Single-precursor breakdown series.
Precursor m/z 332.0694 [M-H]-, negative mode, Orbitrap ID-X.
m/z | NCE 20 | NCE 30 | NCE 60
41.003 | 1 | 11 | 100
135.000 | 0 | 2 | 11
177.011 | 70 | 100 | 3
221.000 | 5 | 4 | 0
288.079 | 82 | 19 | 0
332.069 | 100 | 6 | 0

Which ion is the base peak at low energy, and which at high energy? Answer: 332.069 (C17H15ClNO4-) and 41.003 (C2HO-), respectively.
FORMULA: C17H16ClNO4
SMILES: O=C(O)C1CCCN(C(=O)c2ccc(-c3ccccc3Cl)o2)C1
